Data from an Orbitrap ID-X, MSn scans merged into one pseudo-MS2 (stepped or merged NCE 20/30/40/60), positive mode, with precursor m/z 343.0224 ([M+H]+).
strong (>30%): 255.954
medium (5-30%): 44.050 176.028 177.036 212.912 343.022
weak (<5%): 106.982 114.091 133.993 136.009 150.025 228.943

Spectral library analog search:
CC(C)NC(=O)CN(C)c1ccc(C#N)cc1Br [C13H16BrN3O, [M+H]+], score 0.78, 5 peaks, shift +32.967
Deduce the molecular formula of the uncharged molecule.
C12H15BrN4OS
SMILES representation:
Brc1cc2ncnc(NCCN3CCOCC3)c2s1
Molecule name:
6-bromo-N-[2-(morpholin-4-yl)ethyl]thieno[3,2-d]pyrimidin-4-amine
